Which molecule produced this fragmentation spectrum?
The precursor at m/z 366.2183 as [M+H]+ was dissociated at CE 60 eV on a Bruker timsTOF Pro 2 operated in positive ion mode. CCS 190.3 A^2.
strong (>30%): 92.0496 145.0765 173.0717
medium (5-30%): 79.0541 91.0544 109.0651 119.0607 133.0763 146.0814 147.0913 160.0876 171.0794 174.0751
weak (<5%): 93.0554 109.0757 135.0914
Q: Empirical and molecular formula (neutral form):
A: C22H27N3O2
Q: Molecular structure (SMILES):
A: c12cc(C)ccn1c(=O)cc(CN1CCCCCC1c1ccc(CC)o1)n2
Q: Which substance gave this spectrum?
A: 2-{[2-(5-ethylfuran-2-yl)azepan-1-yl]methyl}-8-methyl-4H-pyrido[1,2-a]pyrimidin-4-one
